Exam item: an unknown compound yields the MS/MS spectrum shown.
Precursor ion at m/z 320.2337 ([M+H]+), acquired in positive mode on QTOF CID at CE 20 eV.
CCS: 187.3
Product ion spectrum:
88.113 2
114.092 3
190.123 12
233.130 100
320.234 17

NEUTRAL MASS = 319.2260
PRECURSOR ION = C18H30N3O2+
FORMULA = C18H29N3O2
GROUPS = methoxy; aniline nitrogen; urea; benzene ring; piperidine
NAME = 3-ethyl-1-[1-(3-methoxyphenyl)piperidin-3-yl]-3-propylurea
SMILES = CCCN(CC)C(=O)NC1CCCN(c2cccc(OC)c2)C1
